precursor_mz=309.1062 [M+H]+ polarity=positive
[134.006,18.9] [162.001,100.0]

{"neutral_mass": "308.0983", "candidate_formulas": "C18H16N2OS (+1.9 ppm), C7H18F2N4O5S (+7.6 ppm), C20H14F2O (-7.6 ppm); 55 CHNOPSFCl formulas within 10 ppm", "formula": "C18H16N2OS", "fragments": "162.001 C8H4NOS+; 134.006 C7H4NS+", "rdbe": "12", "smiles": "c1(C2CCN(C(=O)c3cccc4scnc34)C2)ccccc1", "instrument": "Bruker timsTOF Pro 2", "collision_energy": "40 eV", "ccs": "171.6"}
